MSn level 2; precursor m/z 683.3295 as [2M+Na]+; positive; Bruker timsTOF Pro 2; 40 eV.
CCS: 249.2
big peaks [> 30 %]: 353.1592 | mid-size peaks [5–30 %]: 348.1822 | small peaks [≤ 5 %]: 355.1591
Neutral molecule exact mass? 330.1692. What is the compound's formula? C17H22N4O3.
